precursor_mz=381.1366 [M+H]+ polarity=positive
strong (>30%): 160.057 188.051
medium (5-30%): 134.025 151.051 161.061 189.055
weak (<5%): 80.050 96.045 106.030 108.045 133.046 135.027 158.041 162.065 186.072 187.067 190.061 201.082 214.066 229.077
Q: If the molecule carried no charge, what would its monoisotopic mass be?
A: 380.1285
Q: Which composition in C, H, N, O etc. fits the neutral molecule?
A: C20H17FN4O3
Q: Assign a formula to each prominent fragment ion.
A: 188.051 C11H7FNO+, 160.057 C10H7FN+, 108.045 C6H6NO+
Q: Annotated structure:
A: Fc1ccc2cc(C(=O)N3CC4CC3C4c3ocnc3C(N)=O)c(C)nc2c1
Q: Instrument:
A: Bruker timsTOF Pro 2
Q: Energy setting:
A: 40 eV
Q: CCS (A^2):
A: 182.0
